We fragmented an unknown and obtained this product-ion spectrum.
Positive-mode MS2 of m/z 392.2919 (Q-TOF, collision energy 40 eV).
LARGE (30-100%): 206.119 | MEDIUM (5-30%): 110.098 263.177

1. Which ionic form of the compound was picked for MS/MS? [M+H]+
2. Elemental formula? C22H37N3O3
3. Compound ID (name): 2-{4-[(3,5-dimethoxyphenyl)amino]piperidin-1-yl}-N,N-bis(propan-2-yl)propanamide
4. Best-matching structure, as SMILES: COc1cc(NC2CCN(C(C)C(=O)N(C(C)C)C(C)C)CC2)cc(OC)c1
